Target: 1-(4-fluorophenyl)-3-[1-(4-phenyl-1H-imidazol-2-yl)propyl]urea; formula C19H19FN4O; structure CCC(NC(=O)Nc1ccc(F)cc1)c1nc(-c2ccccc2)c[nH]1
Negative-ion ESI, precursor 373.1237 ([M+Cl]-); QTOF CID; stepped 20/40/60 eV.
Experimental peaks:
m=169.0770 i=5 [C11H9N2-]; m=183.0930 i=6 [C12H11N2-]; m=200.1191 i=100 [C12H14N3-]; m=201.1272 i=2; m=337.1501 i=7 [C19H18FN4O-]
Collision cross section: 192.5
